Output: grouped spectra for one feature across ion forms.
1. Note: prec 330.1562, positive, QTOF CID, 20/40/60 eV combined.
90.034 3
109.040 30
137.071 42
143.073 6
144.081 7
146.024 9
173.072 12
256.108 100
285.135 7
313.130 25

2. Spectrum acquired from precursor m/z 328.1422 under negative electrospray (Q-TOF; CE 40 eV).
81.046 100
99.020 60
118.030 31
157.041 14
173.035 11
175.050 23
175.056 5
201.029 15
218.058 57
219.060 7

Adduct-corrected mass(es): 329.1489 from 330.1562 as [M+H]+, 329.1495 from 328.1422 as [M-H]-.
1. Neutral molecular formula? C16H19N5O3
2. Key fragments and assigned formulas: from the [M+H]+ precursor, 313.130 C16H17N4O3+; 256.108 C14H14N3O2+; 146.024 C8H4NO2+; 137.071 C7H9N2O+; 109.040 C5H5N2O+
3. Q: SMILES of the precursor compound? CCn1nc(C)cc1C(=O)Nc1cccc(C(=O)NCC(N)=O)c1
4. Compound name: N-{3-[(carbamoylmethyl)carbamoyl]phenyl}-1-ethyl-3-methyl-1H-pyrazole-5-carboxamide
